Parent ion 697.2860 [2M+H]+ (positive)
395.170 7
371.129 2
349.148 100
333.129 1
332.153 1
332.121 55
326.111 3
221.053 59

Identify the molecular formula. C17H18F2N4O2. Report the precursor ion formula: C34H37F4N8O4+. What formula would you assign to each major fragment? 332.121 C17H16F2N3O2+. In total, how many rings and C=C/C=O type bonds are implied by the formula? 10. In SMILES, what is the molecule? C1(C(N)=O)CCC(NC(=O)c2nn(-c3c(F)cccc3F)cc2C)C1. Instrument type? Bruker timsTOF Pro 2. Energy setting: stepped 20/40/60 eV. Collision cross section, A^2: 268.1.
